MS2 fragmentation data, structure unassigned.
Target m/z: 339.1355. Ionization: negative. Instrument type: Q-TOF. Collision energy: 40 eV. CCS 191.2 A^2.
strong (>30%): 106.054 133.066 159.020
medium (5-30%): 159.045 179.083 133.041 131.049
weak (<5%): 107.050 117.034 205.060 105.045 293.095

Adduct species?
[M-H]-
What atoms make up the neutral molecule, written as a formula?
C19H20N2O4
Q: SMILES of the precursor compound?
CCOC(=O)Nc1ccc(NC(=O)C2CCOc3ccccc32)cc1
Record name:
ethyl N-[4-(3,4-dihydro-2H-1-benzopyran-4-amido)phenyl]carbamate
